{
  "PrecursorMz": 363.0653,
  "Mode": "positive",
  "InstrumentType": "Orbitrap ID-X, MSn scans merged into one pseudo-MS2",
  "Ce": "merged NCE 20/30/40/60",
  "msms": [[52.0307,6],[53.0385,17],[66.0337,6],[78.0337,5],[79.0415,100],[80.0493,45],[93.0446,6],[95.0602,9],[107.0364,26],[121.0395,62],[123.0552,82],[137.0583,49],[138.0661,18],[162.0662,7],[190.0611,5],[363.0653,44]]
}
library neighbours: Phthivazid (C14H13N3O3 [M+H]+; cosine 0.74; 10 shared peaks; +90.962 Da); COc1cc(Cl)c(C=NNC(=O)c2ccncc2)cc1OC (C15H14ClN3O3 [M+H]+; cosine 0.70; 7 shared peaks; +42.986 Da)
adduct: [M+H]+
neutral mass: 362.0582
formula: C16H12ClFN4O3
class: Organoheterocyclic compounds > Pyrrolidines > Phenylpyrrolidines
smiles: O=C(NNC1CC(=O)N(c2ccc(F)c(Cl)c2)C1=O)c1ccncc1
